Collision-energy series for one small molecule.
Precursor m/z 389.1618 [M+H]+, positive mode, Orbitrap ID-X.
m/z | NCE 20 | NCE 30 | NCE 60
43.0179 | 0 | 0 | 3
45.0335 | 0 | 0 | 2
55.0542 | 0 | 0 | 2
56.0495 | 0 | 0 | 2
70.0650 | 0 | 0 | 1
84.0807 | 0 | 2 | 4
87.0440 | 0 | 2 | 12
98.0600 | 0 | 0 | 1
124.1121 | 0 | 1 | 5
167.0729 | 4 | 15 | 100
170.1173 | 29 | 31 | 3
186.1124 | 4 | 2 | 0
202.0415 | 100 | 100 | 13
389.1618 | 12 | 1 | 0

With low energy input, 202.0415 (C12H9ClN+) is the prominent product ion; with high energy input, 167.0729 (C12H9N+) is.
Fragments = 202.0415 C12H9ClN+; 170.1173 C9H16NO2+; 167.0729 C12H9N+; 87.0440 C4H7O2+
Formula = C21H25ClN2O3
Smiles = c1(C(OC2CCN(CCCC(=O)O)CC2)c2ccc(Cl)cc2)ccccn1
Name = Bepotastine
